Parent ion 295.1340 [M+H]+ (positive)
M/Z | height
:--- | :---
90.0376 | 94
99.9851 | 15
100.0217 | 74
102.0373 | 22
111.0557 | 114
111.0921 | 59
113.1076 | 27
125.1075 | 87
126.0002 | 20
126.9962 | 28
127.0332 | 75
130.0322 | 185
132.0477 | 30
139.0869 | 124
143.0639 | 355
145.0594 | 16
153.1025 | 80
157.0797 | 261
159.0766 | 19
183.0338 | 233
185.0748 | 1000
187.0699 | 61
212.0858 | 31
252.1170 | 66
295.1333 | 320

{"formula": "C12H18N6OS", "fragments": "185.0748 C8H13N2OS+; 183.0338 C6H7N4OS+; 157.0797 C7H13N2S+; 143.0639 C6H11N2S+; 139.0869 C7H11N2O+; 130.0322 C5H8NOS+; 111.0557 C5H7N2O+; 90.0376 C3H8NS+", "smiles": "CCN(CC(C)C#N)C(=O)CSc1nnnn1C1CC1", "instrument": "Bruker timsTOF Pro 2", "collision_energy": "20 eV", "ccs": "160.5"}
